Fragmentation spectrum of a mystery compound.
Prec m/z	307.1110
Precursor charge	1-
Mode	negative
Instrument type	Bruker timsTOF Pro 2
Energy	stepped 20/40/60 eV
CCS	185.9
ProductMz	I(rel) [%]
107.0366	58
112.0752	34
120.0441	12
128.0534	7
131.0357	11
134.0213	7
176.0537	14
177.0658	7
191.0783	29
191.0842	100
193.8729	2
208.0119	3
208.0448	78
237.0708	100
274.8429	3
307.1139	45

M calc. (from [M-H]-): 307.1110 + 1.0073 = 308.1183 Da
Candidates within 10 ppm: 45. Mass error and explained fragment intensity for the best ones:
C9H21N6O2PS -0.5 ppm, 96%
C15H20N2O3S -3.9 ppm, 97%
C13H14F2N6O -4.7 ppm, 94%
C12H21FN2O4S -7.6 ppm, 97%
C10H15F3N6O2 -8.4 ppm, 96%
Coverage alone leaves C15H20N2O3S and C12H21FN2O4S tied. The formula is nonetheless C15H20N2O3S (-3.9 ppm, RDBE 7).
Annotated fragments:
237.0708 C11H13N2O2S-, loss of C4H6O
176.0537 C10H10NS-, loss of C5H9NO3
120.0441 C7H6NO-, loss of C8H13NO2S
112.0752 C6H10NO-, loss of C9H9NO2S
107.0366 C6H5NO-, loss of C9H14NO2S
Confirmed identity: N-(4-methoxyphenyl)-3-(2-methylpropanoyl)-1,3-thiazolidine-4-carboxamide, C15H20N2O3S, COc1ccc(NC(=O)C2CSCN2C(=O)C(C)C)cc1
Spatial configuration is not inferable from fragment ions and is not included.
